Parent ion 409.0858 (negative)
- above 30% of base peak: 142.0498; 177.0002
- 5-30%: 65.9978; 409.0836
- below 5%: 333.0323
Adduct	[M-H]-
Formula	C21H18N2O5S
Name	2-methoxyethyl 2-amino-5-oxo-4-(3-pyridinyl)-4H,5H-thiochromeno[4,3-b]pyran-3-carboxylate
Smiles	COCCOC(=O)C1=C(N)Oc2c(c(=O)sc3ccccc23)C1c1cccnc1
Instrument	Orbitrap ID-X
Collision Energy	NCE 20%
